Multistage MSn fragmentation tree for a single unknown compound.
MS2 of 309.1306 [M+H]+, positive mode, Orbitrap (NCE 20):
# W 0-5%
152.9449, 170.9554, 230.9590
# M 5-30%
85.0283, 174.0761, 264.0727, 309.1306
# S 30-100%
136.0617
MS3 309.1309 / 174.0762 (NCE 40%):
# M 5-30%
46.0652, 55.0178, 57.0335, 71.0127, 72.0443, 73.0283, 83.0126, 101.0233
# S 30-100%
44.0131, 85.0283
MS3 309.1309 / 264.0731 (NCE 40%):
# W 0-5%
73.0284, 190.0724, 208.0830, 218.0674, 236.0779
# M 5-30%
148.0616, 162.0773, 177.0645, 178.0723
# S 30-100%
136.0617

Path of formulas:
C12H17N6O4+, minus C5H5N5 gives C7H12NO4+
C12H17N6O4+, minus C2H7N gives C10H10N5O4+
Question: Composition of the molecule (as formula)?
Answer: C12H16N6O4
Question: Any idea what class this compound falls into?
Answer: Nucleosides, nucleotides, and analogues / Purine nucleosides
Question: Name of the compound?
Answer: N-ETHYL-5'-CARBOXAMIDO ADENOSINE
Question: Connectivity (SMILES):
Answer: CCNC(=O)C1OC(n2cnc3c(N)ncnc32)C(O)C1O
